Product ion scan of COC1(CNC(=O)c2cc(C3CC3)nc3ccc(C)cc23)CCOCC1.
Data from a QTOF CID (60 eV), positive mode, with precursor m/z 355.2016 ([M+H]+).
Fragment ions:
> x:142.065 intensity:6 annotation:C10H8N+
> x:167.074 intensity:23 annotation:C12H9N+
> x:168.081 intensity:25 annotation:C12H10N+
> x:182.097 intensity:40 annotation:C13H12N+
> x:183.104 intensity:100 annotation:C13H13N+
> x:200.107 intensity:4
> x:293.166 intensity:5 annotation:C19H21N2O+
CCS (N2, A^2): 192.2
